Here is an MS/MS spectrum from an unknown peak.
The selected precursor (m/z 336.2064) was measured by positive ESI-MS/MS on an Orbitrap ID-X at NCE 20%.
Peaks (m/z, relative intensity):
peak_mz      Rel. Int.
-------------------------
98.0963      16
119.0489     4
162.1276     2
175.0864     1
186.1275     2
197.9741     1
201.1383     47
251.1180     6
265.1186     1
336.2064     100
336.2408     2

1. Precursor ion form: [M+H]+
2. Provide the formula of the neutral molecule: C21H25N3O
3. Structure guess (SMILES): c1(C(=O)NN=C(C)c2ccc(N3CCCCC3)cc2)ccccc1C
